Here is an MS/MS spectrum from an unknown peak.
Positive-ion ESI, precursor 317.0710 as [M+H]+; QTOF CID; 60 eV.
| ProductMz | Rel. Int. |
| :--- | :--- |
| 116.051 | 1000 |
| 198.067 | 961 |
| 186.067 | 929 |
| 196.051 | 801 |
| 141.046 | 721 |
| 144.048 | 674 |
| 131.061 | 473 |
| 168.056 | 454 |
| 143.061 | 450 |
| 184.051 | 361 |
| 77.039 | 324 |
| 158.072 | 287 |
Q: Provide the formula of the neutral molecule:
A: C14H12N4O3S
Q: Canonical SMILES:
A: C(=O)(O)CSCc1nc2c(cnn2-c2ccccc2)c(=O)[nH]1
